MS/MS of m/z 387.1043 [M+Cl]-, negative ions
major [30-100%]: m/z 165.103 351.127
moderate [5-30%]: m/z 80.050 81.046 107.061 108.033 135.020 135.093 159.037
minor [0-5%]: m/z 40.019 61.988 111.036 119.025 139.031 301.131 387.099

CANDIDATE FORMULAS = C16H18F2N4O3 (+0.6 ppm), C13H23Cl2FN6 (+1.1 ppm), C11H16N10O4 (-2.0 ppm), C10H19F2N8O2P (+3.5 ppm); 40 CHNOPSFCl formulas within 5 ppm
FORMULA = C16H18F2N4O3
FRAGMENTS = 351.127 C16H17F2N4O3-; 165.103 C9H13N2O-; 159.037 C6H5F2N2O-; 107.061 C6H7N2-; 81.046 C4H5N2-
NEUTRAL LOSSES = ClH (hydrogen chloride) to 351.127
RDBE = 9
SMILES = Cc1c(C(=O)Nc2ccc(OC(F)F)nc2)cnn1C1CCOCC1
NAME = N-[6-(difluoromethoxy)pyridin-3-yl]-5-methyl-1-(oxan-4-yl)-1H-pyrazole-4-carboxamide
INSTRUMENT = Orbitrap ID-X, MSn scans merged into one pseudo-MS2
COLLISION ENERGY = NCE 15/20/40/60 merged
